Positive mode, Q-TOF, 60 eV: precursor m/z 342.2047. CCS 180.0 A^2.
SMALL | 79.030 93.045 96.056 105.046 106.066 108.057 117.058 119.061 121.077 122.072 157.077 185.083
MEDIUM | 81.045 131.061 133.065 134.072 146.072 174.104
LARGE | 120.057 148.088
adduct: [M+H]+
formula: C17H23N7O
smiles: Cc1nc(C(=O)N(C)C)nc(N2CCC(Nc3ncccn3)C2)c1C
